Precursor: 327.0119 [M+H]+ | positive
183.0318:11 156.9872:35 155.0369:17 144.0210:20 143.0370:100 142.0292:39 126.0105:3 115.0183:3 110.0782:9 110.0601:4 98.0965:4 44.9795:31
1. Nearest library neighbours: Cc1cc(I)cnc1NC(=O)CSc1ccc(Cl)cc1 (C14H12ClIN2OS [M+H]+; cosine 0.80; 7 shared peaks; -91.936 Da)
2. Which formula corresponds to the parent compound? C14H12Cl2N2OS
3. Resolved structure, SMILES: Cc1nc(NC(=O)CSc2ccc(Cl)cc2)ccc1Cl
4. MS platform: Orbitrap ID-X
5. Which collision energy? 60% (normalized)
